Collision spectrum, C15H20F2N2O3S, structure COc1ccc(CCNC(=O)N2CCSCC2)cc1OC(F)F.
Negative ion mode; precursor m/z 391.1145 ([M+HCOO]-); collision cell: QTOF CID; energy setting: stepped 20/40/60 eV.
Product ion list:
```
102.0384 47,
192.0670 3,
285.1052 30,
326.0339 2,
345.1088 100,
345.1403 2
```
